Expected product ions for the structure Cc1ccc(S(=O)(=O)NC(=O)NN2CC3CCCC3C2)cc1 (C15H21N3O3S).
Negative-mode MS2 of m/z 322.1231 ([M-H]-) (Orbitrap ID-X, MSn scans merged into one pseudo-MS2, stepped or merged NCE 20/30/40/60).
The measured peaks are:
ion 61.9703: 20 <NOS->
ion 63.9622: 14 <O2S->
ion 77.9653: 5 <NO2S->
ion 78.9731: 30 <HNO2S->
ion 79.9809: 21 <H2NO2S->
ion 106.0660: 40 <C7H8N->
ion 107.0500: 2
ion 122.0609: 2 <C7H8NO->
ion 170.0274: 100 <C7H8NO2S->
ion 322.1218: 14 <C15H20N3O3S->
